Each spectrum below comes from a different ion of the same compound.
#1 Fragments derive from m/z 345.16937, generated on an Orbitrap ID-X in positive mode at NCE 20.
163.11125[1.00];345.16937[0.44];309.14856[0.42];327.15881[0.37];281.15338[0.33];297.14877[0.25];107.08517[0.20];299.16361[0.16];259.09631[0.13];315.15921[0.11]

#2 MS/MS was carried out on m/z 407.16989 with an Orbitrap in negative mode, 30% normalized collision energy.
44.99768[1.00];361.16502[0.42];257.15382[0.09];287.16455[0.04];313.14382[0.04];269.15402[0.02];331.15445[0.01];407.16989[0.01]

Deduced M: 362.1727 from 345.16937 as [M+H-H2O]+; 362.1717 from 407.16989 as [M+HCOO]-.
State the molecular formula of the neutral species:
C20H26O6
Fragment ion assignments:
from the [M+H-H2O]+ precursor, 327.15881 C20H23O4+; 309.14856 C20H21O3+; 297.14877 C19H21O3+; 281.15338 C19H21O2+; 163.11125 C11H15O+
What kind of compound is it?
Lipids and lipid-like molecules / Prenol lipids
Natural-product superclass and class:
Terpenoids > Diterpenoids > Secokaurane diterpenoids
Give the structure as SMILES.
C=C1C(=O)C23CC1CC(O)C2C12COC(O)C1C(C)(C)CCC2OC3=O
